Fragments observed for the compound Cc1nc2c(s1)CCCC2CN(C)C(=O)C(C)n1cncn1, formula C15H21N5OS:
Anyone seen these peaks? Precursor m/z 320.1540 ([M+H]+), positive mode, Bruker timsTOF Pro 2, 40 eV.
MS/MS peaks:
strong (over 30%) | 195.096 166.069 125.042
medium (5 to 30%) | 251.122 197.112 194.088 180.072 164.054 154.069 152.053 97.011 91.054
Ion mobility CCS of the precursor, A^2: 168.1
